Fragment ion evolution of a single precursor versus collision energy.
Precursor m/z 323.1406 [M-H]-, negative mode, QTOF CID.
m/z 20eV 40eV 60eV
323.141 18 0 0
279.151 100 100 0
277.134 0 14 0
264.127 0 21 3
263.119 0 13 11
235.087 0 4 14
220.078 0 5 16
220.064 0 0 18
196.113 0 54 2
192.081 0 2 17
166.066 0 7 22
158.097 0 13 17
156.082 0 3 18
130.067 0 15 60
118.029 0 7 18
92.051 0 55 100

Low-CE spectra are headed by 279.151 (C18H19N2O-); high-CE spectra are headed by 92.051 (C6H6N-).
Main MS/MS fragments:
279.151 C18H19N2O-; 277.134 C18H17N2O-; 264.127 C17H16N2O-; 263.119 C17H15N2O-; 235.087 C15H11N2O-; 220.078 C15H10NO-; 220.064 C14H8N2O-; 158.097 C11H12N-
Which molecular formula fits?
C19H20N2O3
Candidate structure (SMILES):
Cc1c(C(=O)O)cncc1C(=O)N1CCCC(C)c2ccccc21
